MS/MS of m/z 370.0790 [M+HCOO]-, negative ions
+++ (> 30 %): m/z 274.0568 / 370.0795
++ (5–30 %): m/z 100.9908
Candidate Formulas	C12H15ClF3N3O2 (+0.9 ppm), C7H16Cl2F3N7 (+3.6 ppm), C8H16FN7O2S2 (+5.2 ppm); 64 CHNOPSFCl formulas within 10 ppm
Formula	C12H15ClF3N3O2
Precursor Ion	C13H16ClF3N3O4-
Groups	amide; alcohol; piperidine; pyrazole; trifluoromethyl; aryl chloride
Smiles	O=C(Cn1cc(Cl)cn1)N1CCC(CO)(C(F)(F)F)CC1
Name	2-(4-chloro-1H-pyrazol-1-yl)-1-[4-(hydroxymethyl)-4-(trifluoromethyl)piperidin-1-yl]ethan-1-one
Instrument	Bruker timsTOF Pro 2
Collision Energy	stepped 20/40/60 eV
Ccs	184.4
